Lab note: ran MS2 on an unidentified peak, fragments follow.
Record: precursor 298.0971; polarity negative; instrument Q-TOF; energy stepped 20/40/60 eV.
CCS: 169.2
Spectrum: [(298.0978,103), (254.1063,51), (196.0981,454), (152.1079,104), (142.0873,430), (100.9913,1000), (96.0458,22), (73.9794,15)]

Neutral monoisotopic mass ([M-H]-): 298.0971 + 1.0073 = 299.1044 Da
33 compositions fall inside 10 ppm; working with C13H18ClN3O3 (+2.4 ppm; RDBE 6).
Fragment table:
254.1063 C12H17ClN3O-, loss of carbon dioxide (CO2)
196.0981 C10H14NO3-, loss of C3H3ClN2
152.1079 C9H14NO-, loss of C4H3ClN2O2
142.0873 C7H12NO2-, loss of C6H5ClN2O
100.9913 C3H2ClN2-, loss of C10H15NO3
Fragment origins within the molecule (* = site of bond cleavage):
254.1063 *C1CCC(C)N(C(=O)CCn2cc(Cl)cn2)C1
196.0981 *CCC(=O)N1CC(C(=O)O)CCC1C
152.1079 *CCC(=O)N1CC(*)CCC1C
142.0873 *N1CC(C(=O)O)CCC1C
Confirmed: CC1CCC(C(=O)O)CN1C(=O)CCn1cc(Cl)cn1 (C13H18ClN3O3).
